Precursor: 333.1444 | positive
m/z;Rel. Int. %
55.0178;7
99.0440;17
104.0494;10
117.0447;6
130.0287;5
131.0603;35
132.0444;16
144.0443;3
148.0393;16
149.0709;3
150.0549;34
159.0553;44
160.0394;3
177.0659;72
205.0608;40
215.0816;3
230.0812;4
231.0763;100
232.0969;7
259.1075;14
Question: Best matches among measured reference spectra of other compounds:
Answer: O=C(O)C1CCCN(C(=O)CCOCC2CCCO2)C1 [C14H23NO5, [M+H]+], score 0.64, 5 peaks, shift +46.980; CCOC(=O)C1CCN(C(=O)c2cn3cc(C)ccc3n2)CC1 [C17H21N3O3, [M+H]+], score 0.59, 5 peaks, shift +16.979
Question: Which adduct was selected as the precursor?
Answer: [M+H]+
Question: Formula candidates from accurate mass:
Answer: C17H20N2O5 (-0.3 ppm), C15H22F2N2O2S (+0.4 ppm), C20H25ClS (+1.7 ppm), C18H24N2S2 (-2.9 ppm), C17H23ClF2O2 (+5.0 ppm); 29 CHNOPSFCl formulas within 5 ppm
Question: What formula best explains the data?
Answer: C17H20N2O5
Question: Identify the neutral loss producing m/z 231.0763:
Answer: C5H10O2
Question: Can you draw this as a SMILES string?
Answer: CCOC(=O)C(CC)c1cc2n(c(=O)c1C#N)CCC21OCCO1
Question: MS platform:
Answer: Orbitrap ID-X
Question: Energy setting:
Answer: NCE 60%
